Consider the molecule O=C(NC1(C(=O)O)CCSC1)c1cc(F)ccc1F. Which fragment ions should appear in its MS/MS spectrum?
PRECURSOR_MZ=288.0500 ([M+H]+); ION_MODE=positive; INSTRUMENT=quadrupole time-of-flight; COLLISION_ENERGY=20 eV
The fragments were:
102.038; 0.07
141.015; 0.54
242.045; 1.00
288.051; 0.05
